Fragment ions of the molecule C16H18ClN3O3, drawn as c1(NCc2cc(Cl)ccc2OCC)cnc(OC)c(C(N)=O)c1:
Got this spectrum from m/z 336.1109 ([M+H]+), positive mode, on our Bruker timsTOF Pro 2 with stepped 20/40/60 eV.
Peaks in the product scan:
tall (30-100%) at m/z 125.016 169.042 180.077 336.111.
medium (5-30%) at m/z 77.039 105.070 141.011 141.047 152.083 319.085.
Collision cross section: 176.8
